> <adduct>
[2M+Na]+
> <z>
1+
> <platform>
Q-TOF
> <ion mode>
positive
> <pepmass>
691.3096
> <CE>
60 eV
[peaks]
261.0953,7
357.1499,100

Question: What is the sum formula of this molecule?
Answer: C17H20F2N4O
Question: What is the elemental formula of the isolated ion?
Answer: C34H40F4N8NaO2+
Question: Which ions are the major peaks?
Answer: 357.1499 C17H20F2N4NaO+
